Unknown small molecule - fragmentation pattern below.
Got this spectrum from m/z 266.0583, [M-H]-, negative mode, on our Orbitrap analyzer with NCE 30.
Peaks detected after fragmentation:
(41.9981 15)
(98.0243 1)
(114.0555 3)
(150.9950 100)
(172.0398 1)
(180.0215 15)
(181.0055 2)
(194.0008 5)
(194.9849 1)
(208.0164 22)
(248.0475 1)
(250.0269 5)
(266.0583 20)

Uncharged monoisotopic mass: 267.0662
Which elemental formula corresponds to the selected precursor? C13H13ClNO3-
Product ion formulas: 250.0269 C12H9ClNO3-; 208.0164 C10H7ClNO2-; 194.0008 C9H5ClNO2-; 180.0215 C9H7ClNO-; 150.9950 C8H4ClO-; 41.9981 CNO-
Fragment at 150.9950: C8H4ClO-
Which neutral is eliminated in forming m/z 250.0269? CH4
Motif-indicating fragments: 41.9981 = cyanate
Molecular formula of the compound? C13H14ClNO3
Unsaturation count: 7
Please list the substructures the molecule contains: amide, alcohol, benzene ring, furan, aryl chloride
Resolved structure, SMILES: CC(C)(O)CNC(=O)c1ccc(Cl)c2occc12
Identity: 7-chloro-N-(2-hydroxy-2-methylpropyl)-1-benzofuran-4-carboxamide
